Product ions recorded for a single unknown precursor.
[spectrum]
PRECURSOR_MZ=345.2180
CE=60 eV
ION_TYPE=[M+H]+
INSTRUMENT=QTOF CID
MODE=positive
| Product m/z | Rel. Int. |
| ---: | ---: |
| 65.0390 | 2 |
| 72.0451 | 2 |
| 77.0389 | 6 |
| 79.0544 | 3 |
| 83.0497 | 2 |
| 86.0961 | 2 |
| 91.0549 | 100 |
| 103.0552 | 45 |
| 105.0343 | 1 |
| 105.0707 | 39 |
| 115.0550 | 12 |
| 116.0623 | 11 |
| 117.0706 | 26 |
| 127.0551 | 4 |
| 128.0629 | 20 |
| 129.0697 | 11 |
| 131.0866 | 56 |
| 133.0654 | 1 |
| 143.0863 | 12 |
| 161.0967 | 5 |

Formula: C20H28N2O3
Smiles: C1CCC(NC(=O)CCNC(=O)C2(c3ccccc3)CCOCC2)C1
Name: N-cyclopentyl-3-[(4-phenyloxan-4-yl)formamido]propanamide
